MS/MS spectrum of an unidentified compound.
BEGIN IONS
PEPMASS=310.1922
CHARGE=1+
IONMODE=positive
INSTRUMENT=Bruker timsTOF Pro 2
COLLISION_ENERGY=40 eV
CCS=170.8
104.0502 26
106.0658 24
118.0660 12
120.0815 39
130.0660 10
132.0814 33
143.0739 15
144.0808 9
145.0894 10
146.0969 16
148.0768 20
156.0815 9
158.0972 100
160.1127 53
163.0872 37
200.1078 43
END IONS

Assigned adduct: [M+H]+. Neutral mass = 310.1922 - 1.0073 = 309.1849 Da.
15 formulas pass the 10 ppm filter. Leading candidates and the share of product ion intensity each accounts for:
C16H24FN3O2 -1.1 ppm, 89%
C19H23N3O +2.6 ppm, 100%
C16H27N3OS -8.3 ppm, 89%
With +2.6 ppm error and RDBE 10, C19H23N3O fits the fragments better than the alternatives.
Fragment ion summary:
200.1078 C13H14NO+, loss of C6H10N2
163.0872 C9H11N2O+, loss of C10H13N
160.1127 C11H14N+, loss of C8H10N2O
158.0972 C11H12N+, loss of C8H12N2O
132.0814 C9H10N+, loss of C10H14N2O
120.0815 C8H10N+, loss of C11H14N2O
104.0502 C7H6N+, loss of C12H18N2O
Substructures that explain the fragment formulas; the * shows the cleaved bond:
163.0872 *CNc1cc(C(N)=O)ccc1C
160.1127 *CC1CCN(c2ccccc2)C1
158.0972 *CC1CCN(c2ccccc2)C1
132.0814 *CCN(C*)c1ccccc1
With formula C19H23N3O, the structure that explains the spectrum is Cc1ccc(C(N)=O)cc1NCC1CCN(c2ccccc2)C1.
